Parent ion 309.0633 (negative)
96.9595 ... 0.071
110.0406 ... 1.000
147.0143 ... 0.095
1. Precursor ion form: [M+Cl]-
2. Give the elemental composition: C15H15FN2S
3. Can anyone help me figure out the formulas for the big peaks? 110.0406 C6H5FN-
4. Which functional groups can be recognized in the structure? aniline nitrogen, benzene ring, aryl fluoride
5. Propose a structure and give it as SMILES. CC(NC(=S)Nc1ccc(F)cc1)c1ccccc1
6. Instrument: Orbitrap ID-X
7. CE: NCE 60%
